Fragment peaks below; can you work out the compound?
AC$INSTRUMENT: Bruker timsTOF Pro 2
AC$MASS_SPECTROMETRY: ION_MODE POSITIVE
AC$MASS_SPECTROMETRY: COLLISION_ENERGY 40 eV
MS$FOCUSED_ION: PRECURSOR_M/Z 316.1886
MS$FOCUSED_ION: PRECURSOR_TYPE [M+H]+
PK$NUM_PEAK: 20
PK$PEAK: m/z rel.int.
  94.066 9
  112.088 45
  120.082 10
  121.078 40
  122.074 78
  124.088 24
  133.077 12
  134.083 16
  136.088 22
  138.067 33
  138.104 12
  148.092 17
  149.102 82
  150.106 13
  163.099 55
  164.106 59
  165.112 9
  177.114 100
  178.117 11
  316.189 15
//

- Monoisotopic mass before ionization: 315.1808
- PRECURSOR_FORMULA: C15H22N7O+
- Fragment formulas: 177.114 C9H13N4+; 163.099 C8H11N4+; 122.074 C6H8N3+
- Assignment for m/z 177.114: C9H13N4+
- Fragment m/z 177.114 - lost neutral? C6H9N3O
- Which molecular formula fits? C15H21N7O
- Total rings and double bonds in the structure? 9
- What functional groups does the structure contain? amide; tertiary amine; pyrazole
- Proposed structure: Cc1cc(NC(=O)CN2CCn3c(nnc3C3CC3)C2)n(C)n1
